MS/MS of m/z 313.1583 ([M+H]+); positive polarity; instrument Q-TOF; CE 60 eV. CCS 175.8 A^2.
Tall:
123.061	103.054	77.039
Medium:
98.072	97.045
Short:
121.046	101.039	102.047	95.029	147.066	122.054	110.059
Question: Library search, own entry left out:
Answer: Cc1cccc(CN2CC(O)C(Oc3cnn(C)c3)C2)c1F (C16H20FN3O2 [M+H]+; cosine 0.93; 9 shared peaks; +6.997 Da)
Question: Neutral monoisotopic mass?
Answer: 312.1499
Question: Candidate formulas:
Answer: C15H21F5O (-0.7 ppm), C16H17FN6 (+3.7 ppm), C15H24F4S (-7.9 ppm); 36 CHNOPSFCl formulas within 10 ppm
Question: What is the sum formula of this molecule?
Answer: C16H17FN6
Question: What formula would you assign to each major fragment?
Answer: 123.061 C8H8F+, 103.054 C8H7+, 98.072 C4H8N3+, 97.045 C6H6F+, 77.039 C6H5+
Question: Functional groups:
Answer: benzene ring; pyrazole; pyrimidine; aryl fluoride
Question: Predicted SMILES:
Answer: n1(-c2cc(NCc3ccc(C)c(F)c3)ncn2)nc(C)cc1N
